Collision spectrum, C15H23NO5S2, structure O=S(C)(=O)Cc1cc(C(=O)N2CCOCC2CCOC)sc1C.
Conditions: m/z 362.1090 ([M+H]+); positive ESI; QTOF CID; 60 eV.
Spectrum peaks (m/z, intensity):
mz:84.003 ab:23; mz:109.011 ab:176 (C6H5S+); mz:110.019 ab:999 (C6H6S+); mz:137.006 ab:248 (C7H5OS+); mz:138.014 ab:428 (C7H6OS+); mz:217.000 ab:32 (C8H9O3S2+)
